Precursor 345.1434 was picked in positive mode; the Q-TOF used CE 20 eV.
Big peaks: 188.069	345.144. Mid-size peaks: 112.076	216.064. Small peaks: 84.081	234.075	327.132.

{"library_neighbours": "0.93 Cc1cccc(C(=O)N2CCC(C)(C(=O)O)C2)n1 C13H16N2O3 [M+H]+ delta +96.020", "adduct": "[M+H]+", "candidate_formulas": "C11H25N2O8P (+3.7 ppm), C16H19F3N2O3 (+3.9 ppm), C21H19F3O (-7.8 ppm); 71 CHNOPSFCl formulas within 10 ppm", "formula": "C16H19F3N2O3", "fragments": "216.064 C10H9F3NO+, 188.069 C9H9F3N+, 112.076 C6H10NO+", "smiles": "CC(C)(C(=O)N1CCCC(C(=O)O)C1)c1cccc(C(F)(F)F)n1", "name": "1-{2-methyl-2-[6-(trifluoromethyl)pyridin-2-yl]propanoyl}piperidine-3-carboxylic acid"}
